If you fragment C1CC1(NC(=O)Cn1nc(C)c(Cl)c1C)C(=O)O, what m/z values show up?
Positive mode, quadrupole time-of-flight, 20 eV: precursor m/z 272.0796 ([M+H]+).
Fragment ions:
big peaks [30-100%]: [143.0378	226.0751	254.0696	272.0800]
mid-size peaks [5-30%]: [189.0430]
small peaks [0-5%]: [84.0451	124.0397	131.0376	190.0979]
CCS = 156.2
